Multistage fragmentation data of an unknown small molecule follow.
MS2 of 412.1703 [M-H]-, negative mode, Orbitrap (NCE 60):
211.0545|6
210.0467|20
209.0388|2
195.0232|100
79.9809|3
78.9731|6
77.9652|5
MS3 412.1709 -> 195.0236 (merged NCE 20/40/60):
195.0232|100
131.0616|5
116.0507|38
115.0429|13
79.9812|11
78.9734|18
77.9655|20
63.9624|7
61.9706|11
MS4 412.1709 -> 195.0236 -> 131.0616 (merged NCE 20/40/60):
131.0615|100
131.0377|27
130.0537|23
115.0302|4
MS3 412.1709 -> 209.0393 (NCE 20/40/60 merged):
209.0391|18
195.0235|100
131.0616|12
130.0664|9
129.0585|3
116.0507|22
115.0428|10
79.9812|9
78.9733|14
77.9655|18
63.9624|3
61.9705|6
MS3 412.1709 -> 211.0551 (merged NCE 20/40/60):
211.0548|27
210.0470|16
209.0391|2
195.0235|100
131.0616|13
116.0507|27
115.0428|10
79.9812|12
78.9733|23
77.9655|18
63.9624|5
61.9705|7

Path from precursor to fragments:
C22H26N3O3S- -(C14H19NO)-> C8H7N2O2S-
C22H26N3O3S- -(C13H17NO)-> C9H9N2O2S-
- From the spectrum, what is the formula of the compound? C22H27N3O3S
- Structure, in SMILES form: Cc1cc(C)c2c(c1)N(CC(=O)N1c3ccc(S(N)(=O)=O)cc3CC1C)CCC2
